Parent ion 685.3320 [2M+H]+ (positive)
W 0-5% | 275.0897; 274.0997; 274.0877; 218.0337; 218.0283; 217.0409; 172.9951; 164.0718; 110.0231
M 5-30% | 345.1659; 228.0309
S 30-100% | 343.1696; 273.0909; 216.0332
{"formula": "C16H26N2O4S", "fragments": "228.0309 C9H10NO4S+; 216.0332 C8H10NO4S+", "groups": "amide, sulfonamide, furan", "smiles": "Cc1oc(C(=O)N(C2CC2)C(C)C(C)C)cc1S(=O)(=O)N(C)C", "instrument": "Bruker timsTOF Pro 2", "collision_energy": "20/40/60 eV combined", "ccs": "249.0"}
